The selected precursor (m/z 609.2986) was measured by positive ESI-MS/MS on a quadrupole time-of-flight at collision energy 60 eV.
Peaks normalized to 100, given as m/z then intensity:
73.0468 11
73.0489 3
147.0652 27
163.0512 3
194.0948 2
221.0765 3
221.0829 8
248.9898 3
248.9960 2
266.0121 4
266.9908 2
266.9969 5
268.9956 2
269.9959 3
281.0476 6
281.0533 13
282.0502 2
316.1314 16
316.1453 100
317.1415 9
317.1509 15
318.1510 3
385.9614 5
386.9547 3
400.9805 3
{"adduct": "[2M+Na]+", "neutral_mass": "293.1540", "formula": "C15H20FN3O2", "precursor_ion": "C30H40F2N6NaO4+", "smiles": "c1(F)ccccc1C(C)N(C)C(=O)CN1CCNCC1=O", "name": "N-[1-(2-fluorophenyl)ethyl]-N-methyl-2-(2-oxopiperazin-1-yl)acetamide"}
